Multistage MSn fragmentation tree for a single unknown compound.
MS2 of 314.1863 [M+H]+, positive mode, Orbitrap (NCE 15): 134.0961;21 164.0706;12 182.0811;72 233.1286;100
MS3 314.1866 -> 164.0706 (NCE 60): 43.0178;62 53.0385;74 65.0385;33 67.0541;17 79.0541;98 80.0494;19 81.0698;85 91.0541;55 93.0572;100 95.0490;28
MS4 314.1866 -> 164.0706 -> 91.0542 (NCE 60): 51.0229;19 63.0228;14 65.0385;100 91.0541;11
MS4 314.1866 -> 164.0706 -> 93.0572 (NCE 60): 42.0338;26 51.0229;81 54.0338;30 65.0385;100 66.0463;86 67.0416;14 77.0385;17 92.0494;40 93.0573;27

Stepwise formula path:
C18H24N3O2+ -(C9H14N2)-> C9H10NO2+ -(C2H3NO2)-> C7H7+
C18H24N3O2+ -(C9H14N2)-> C9H10NO2+ -(C3H3O2)-> C6H7N+
1. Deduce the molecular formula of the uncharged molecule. C18H23N3O2
2. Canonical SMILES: CCc1[nH]c(=O)c(C(=O)N2CCCC2c2cccn2C)cc1C
